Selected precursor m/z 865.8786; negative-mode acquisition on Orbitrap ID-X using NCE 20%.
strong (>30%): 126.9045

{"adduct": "[M+HCOO]-", "neutral_mass": "820.8803", "formula": "C19H26I3N3O9", "fragments": "126.9045 I-", "groups": "amide; alcohol; benzene ring", "smiles": "CC(=O)N(CC(O)CO)c1c(I)c(C(=O)NCC(O)CO)c(I)c(C(=O)NCC(O)CO)c1I", "name": "iohexol"}
